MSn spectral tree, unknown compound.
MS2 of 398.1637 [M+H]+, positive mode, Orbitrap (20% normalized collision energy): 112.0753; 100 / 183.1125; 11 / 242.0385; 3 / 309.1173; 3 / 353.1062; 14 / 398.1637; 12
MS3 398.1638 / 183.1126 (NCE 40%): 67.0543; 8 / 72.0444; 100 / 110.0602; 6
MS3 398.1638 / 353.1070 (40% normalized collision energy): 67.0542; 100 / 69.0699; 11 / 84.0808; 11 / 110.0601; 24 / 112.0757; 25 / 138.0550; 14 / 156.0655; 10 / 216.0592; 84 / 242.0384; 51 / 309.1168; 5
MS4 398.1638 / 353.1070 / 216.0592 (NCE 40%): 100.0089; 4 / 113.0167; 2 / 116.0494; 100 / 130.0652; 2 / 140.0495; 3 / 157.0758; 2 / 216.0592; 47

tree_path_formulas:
C20H24N5O2S+, minus C11H9N3S gives C9H15N2O2+
C20H24N5O2S+, minus C2H7N gives C18H17N4O2S+, minus C7H7NO2 gives C11H10N3S+
formula: C20H23N5O2S
smiles: CN(C)C(=O)N1CCC(C(=O)Nc2ncc(Cc3ccc(C#N)cc3)s2)CC1
